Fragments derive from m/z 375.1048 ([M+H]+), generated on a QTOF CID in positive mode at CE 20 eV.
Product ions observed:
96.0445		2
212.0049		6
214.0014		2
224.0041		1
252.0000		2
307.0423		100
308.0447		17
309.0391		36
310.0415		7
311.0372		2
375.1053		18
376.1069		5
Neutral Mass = 374.0968
Formula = C18H19ClN4OS
Smiles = c1(CSc2nnc(-c3ccccc3Cl)n2C2CCCC2)cc(C)no1
Name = 3-(2-chlorophenyl)-4-cyclopentyl-5-{[(3-methyl-1,2-oxazol-5-yl)methyl]sulfanyl}-4H-1,2,4-triazole
